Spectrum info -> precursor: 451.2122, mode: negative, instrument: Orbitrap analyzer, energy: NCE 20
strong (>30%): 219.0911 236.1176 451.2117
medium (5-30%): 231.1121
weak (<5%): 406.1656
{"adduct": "[M-H]-", "formula": "C28H28N4O2", "groups": "amide, lactam, benzene ring, imidazole", "smiles": "C(C(=O)NC(Cc1ccccc1)c1nc2ccccc2[nH]1)(C(C)C)N1Cc2ccccc2C1=O"}
